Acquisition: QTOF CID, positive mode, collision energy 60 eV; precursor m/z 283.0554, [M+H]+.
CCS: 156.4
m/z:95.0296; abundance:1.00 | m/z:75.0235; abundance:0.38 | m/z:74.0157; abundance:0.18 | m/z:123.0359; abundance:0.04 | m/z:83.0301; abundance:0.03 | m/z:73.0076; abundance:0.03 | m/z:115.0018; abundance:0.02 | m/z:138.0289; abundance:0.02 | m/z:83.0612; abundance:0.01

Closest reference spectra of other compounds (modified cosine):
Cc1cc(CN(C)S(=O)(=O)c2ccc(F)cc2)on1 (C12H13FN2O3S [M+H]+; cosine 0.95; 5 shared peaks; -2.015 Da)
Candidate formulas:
C12H11FN2O3S (+2.4 ppm), C7H11F5N2O2S (+7.0 ppm), C12H6N6O3 (-7.1 ppm); 53 CHNOPSFCl formulas within 10 ppm
Formula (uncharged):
C12H11FN2O3S
Hydrogen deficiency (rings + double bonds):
8
Which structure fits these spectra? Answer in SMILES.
O=S(=O)(Cc1nc(C2CC2)no1)c1ccccc1F
Name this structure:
3-cyclopropyl-5-[(2-fluorobenzenesulfonyl)methyl]-1,2,4-oxadiazole
